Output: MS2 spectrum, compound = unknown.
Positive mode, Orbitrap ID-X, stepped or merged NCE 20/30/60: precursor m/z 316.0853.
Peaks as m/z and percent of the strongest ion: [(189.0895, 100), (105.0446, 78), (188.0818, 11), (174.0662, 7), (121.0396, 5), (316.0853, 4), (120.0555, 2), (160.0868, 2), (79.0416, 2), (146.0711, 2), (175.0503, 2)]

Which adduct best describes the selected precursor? [M+H]+. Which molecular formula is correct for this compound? C16H14ClN3O2. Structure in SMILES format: CC(C)(Oc1ccc(Cl)cc1)c1nc(-c2ccncc2)no1.
